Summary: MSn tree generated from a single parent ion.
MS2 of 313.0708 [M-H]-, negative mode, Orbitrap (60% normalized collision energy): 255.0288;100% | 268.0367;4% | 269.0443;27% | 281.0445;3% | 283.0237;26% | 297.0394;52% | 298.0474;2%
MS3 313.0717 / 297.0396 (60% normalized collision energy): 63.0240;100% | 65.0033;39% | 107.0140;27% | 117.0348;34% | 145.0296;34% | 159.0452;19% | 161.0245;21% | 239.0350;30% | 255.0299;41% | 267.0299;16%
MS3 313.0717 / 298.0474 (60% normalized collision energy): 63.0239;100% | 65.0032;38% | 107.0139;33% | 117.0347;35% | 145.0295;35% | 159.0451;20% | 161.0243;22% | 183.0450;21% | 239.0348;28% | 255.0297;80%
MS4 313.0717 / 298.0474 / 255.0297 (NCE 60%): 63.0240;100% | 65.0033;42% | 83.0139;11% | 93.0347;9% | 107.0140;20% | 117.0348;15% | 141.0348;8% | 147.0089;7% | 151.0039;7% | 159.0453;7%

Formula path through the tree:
C17H13O6-, minus CH4 gives C16H9O6-
C17H13O6-, minus CH3 gives C16H10O6-, minus C2H3O gives C14H7O5-
Question: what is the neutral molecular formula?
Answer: C17H14O6
Question: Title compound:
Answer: Velutin
Question: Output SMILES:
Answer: COc1cc(O)c2c(=O)cc(-c3ccc(O)c(OC)c3)oc2c1
